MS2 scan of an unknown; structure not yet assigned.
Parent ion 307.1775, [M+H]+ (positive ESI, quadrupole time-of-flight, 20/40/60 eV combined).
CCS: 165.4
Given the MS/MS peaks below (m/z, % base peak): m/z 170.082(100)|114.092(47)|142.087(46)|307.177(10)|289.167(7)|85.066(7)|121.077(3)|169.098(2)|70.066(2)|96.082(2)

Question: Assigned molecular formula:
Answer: C15H22N4O3
Question: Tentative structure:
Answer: Cc1cnc(CCNC(=O)CN2CCCCC(O)C2=O)cn1
